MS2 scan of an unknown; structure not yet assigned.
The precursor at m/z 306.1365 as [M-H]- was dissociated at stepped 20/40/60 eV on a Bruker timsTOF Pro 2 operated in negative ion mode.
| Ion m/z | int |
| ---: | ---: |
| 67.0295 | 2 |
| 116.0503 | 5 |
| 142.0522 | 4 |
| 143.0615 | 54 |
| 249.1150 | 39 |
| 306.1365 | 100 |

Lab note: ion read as [M-H]-, so M = 306.1365 + 1.0073 = 307.1438 Da.
The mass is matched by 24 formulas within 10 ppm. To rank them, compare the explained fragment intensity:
C17H17N5O +1.5 ppm, 100%
C14H18FN5O2 -2.2 ppm, 100%
C15H22N3O2P -3.9 ppm, 100%
C16H22ClN3O -4.4 ppm, 100%
C14H21N5OS -9.5 ppm, 62%
Fragment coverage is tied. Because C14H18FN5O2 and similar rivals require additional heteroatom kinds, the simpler C17H17N5O is chosen (+1.5 ppm; RDBE 12).
Formulas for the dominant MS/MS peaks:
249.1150 C15H13N4-, loss of C2H3NO
143.0615 C9H7N2-, loss of C8H9N3O
142.0522 C9H6N2-, loss of C8H10N3O
Fragmentation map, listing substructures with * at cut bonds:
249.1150 *c1cccnc1NCc1ccc(-n2cccn2)cc1
143.0615 *c1ccc(-n2cccn2)cc1
142.0522 *c1ccc(-n2cccn2)cc1
The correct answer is N-methyl-2-({[4-(1H-pyrazol-1-yl)phenyl]methyl}amino)pyridine-3-carboxamide, C17H17N5O, SMILES c1(C(=O)NC)cccnc1NCc1ccc(-n2cccn2)cc1.
